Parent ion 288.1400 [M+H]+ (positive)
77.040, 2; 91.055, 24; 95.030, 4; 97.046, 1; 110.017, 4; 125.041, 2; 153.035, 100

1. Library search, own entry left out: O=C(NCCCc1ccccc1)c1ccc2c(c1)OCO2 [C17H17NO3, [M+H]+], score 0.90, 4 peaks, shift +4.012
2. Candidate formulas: C11H24Cl2FN3 (-1.4 ppm), C17H18FNO2 (+2.0 ppm), C17H21NOS (-5.8 ppm), C12H18F5NO (+6.5 ppm); 23 CHNOPSFCl formulas within 10 ppm
3. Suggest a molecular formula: C17H18FNO2
4. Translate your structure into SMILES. COc1ccc(C(=O)NCCCc2ccccc2)c(F)c1
5. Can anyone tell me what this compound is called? 2-fluoro-4-methoxy-N-(3-phenylpropyl)benzamide
6. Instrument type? Bruker timsTOF Pro 2
7. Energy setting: 40 eV
8. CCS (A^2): 161.6
